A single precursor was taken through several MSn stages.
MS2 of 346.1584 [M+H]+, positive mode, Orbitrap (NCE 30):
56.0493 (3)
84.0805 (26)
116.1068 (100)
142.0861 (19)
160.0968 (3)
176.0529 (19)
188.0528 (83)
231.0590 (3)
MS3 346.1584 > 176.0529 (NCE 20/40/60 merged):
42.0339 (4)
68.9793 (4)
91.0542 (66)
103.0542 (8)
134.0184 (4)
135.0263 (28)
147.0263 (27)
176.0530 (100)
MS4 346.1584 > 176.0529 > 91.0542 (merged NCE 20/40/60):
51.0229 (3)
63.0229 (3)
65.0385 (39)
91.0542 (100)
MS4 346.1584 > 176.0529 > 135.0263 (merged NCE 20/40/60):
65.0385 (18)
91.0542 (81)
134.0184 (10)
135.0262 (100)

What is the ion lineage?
C18H24N3O2S+ -(C8H14N2O2)-> C10H10NS+ -(C3H3NS)-> C7H7+
C18H24N3O2S+ -(C8H14N2O2)-> C10H10NS+ -(C2H3N)-> C8H7S+
1. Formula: C18H23N3O2S
2. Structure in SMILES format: COCC1CCN(C(=O)NCc2ccc(-c3csc(C)n3)cc2)C1
